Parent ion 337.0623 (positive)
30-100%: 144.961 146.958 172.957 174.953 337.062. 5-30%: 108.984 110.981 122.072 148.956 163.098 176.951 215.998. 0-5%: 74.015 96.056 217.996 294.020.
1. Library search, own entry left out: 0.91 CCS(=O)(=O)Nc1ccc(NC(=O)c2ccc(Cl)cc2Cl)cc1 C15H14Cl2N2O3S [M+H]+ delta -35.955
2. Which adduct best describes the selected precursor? [M+H]+
3. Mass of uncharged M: 336.0545
4. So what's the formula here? C15H14Cl2N4O
5. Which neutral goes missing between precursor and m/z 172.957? C8H12N4
6. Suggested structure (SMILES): O=C(c1cc(Cl)cc(Cl)c1)N1CCN(c2ncccn2)CC1
7. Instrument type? Bruker timsTOF Pro 2
8. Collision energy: stepped 20/40/60 eV
9. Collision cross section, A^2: 175.1
